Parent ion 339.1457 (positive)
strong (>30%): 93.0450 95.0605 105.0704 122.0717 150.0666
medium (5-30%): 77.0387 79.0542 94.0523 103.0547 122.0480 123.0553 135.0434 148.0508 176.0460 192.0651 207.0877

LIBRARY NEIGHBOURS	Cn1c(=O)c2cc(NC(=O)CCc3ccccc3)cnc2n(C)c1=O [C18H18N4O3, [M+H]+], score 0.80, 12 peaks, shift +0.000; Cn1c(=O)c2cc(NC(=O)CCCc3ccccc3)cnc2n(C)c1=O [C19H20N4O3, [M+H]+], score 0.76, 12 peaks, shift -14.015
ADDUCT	[M+H]+
CANDIDATE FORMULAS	C18H18N4O3 (+1.6 ppm), C9H23N8O2PS (-5.3 ppm), C10H23ClN8OS (-5.9 ppm), C18H23FO3S (+9.6 ppm); 54 CHNOPSFCl formulas within 10 ppm
FORMULA	C18H18N4O3
PRECURSOR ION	C18H19N4O3+
FRAGMENTS	150.0666 C7H8N3O+; 105.0704 C8H9+; 77.0387 C6H5+
SMILES	CC(C(=O)Nc1cnc2c(c1)c(=O)n(C)c(=O)n2C)c1ccccc1
INSTRUMENT	Bruker timsTOF Pro 2
COLLISION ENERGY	60 eV
CCS	185.4
